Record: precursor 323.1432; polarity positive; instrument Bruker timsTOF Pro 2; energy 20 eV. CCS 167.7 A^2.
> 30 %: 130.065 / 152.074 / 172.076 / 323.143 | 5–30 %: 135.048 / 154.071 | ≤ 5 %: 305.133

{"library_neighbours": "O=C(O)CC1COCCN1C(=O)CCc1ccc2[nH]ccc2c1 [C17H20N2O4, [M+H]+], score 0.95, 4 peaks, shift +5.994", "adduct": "[M+H]+", "neutral_mass": "322.1351", "candidate_formulas": "C16H22N2O3S (+2.5 ppm), C13H20F6O2 (-2.6 ppm), C19H18F4 (+4.5 ppm), C12H22N2O8 (-5.3 ppm), C9H22F3N4O3P (-6.9 ppm); 45 CHNOPSFCl formulas within 10 ppm", "formula": "C16H22N2O3S", "fragments": "305.133 C16H21N2O2S+; 172.076 C11H10NO+; 152.074 C5H14NO2S+; 135.048 C5H11O2S+; 130.065 C9H8N+", "smiles": "n1(CCC(=O)NC(C)CS(=O)(=O)CC)ccc2ccccc21", "name": "N-[1-(ethanesulfonyl)propan-2-yl]-3-(1H-indol-1-yl)propanamide"}
